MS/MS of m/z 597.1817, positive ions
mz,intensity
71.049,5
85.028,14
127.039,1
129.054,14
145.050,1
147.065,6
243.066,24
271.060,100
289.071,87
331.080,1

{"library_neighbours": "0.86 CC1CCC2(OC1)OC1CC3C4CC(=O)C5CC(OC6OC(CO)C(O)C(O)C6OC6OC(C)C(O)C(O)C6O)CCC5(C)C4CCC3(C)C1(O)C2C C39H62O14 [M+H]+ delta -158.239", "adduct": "[M+H]+", "neutral_mass": "596.1741", "candidate_formulas": "C26H29F4N6O2PS (-0.4 ppm), C27H32O15 (+0.5 ppm), C17H32F3N8O8PS (-1.6 ppm), C21H33F4N2O11P (-2.3 ppm); 432 CHNOPSFCl formulas within 5 ppm", "formula": "C27H32O15", "fragments": "289.071 C15H13O6+; 271.060 C15H11O5+; 243.066 C14H11O4+", "smiles": "CC1OC(OCC2OC(Oc3cc(O)cc4c3C(=O)C(O)(Cc3ccc(O)cc3)O4)C(O)C(O)C2O)C(O)C(O)C1O", "instrument": "Orbitrap ID-X", "collision_energy": "NCE 20%"}
